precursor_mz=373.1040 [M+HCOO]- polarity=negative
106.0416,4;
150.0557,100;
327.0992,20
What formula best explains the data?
C17H16N2O5
Write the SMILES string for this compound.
Cc1c(CC(=O)NCc2cccc3c2OCO3)cccc1[N+](=O)[O-]
MS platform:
Bruker timsTOF Pro 2
Energy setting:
stepped 20/40/60 eV
Collision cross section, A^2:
197.5
